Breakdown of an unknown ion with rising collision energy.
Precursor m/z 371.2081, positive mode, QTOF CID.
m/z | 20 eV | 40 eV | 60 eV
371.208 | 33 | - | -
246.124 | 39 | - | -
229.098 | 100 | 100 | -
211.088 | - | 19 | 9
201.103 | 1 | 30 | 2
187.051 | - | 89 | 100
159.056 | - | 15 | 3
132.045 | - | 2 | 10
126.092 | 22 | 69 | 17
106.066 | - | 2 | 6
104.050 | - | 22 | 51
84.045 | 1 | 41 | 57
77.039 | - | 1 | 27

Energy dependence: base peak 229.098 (C13H13N2O2+) at low CE -> 187.051 (C10H7N2O2+) at high CE.
1. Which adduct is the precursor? [M+H]+
2. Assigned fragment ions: 246.124 C13H16N3O2+, 229.098 C13H13N2O2+, 211.088 C13H11N2O+, 201.103 C12H13N2O+, 187.051 C10H7N2O2+, 159.056 C9H7N2O+, 126.092 C7H12NO+, 84.045 C4H6NO+
3. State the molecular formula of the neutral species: C20H26N4O3
4. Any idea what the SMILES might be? CCCOc1cn(-c2ccccc2)nc1C(=O)NC1CC(=O)N(C(C)C)C1
